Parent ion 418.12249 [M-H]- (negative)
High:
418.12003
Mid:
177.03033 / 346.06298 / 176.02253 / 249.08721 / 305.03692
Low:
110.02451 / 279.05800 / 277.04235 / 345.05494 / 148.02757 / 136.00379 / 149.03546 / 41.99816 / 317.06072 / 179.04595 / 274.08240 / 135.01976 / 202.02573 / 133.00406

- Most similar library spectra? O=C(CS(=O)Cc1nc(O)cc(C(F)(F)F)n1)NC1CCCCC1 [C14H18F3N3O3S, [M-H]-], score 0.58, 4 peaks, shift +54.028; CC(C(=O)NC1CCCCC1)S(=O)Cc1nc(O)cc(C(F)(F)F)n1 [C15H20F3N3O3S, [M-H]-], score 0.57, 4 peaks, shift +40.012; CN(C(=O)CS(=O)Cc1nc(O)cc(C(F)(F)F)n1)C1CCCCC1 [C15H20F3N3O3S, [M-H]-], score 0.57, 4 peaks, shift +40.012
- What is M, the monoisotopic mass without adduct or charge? 419.1293
- Formula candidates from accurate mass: C18H28Cl2N3O2P (+0.4 ppm), C20H19F2N3O5 (+1.2 ppm), C18H24F2NO6P (-2.8 ppm), C12H18FN9O7 (-3.7 ppm); 94 CHNOPSFCl formulas within 5 ppm
- Give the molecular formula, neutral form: C20H19F2N3O5
- Which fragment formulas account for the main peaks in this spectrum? 249.08721 C12H13N2O4-; 177.03033 C8H5N2O3-; 176.02253 C8H4N2O3-; 110.02451 C5H4NO2-
- Structure, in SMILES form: CC1CCOC2Cn3cc(C(=O)NCc4ccc(F)cc4F)c(=O)c(O)c3C(=O)N12
- Give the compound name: Dolutegravir
- Instrument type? Orbitrap ID-X
- Collision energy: NCE 20/45/60 merged
